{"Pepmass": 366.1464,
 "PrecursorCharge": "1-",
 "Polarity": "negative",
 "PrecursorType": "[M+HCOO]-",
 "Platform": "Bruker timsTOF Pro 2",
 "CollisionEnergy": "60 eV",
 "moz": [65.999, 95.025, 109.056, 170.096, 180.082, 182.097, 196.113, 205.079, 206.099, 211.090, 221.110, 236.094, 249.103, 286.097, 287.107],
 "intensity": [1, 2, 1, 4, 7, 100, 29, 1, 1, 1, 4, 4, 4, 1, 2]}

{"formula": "C19H19N3O2", "smiles": "Cc1ccc2nc(C3CC3)cc(C(=O)N3CC(O)(CC#N)C3)c2c1"}
